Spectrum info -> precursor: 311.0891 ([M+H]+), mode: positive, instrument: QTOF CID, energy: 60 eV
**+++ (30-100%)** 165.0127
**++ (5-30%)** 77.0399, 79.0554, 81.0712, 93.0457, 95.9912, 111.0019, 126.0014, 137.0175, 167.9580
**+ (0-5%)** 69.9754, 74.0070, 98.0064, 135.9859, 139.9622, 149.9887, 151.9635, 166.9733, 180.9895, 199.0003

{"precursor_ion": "C14H19N2O2S2+", "fragments": "167.9580 C6H2NOS2+; 165.0127 C7H5N2OS+; 137.0175 C6H5N2S+; 135.9859 C6H2NOS+; 81.0712 C6H9+; 79.0554 C6H7+; 77.0399 C6H5+", "formula": "C14H18N2O2S2", "groups": "methoxy, thioether, thiophene, pyrimidine", "smiles": "COCC1(CSc2nc3ccsc3c(=O)n2C)CCC1"}
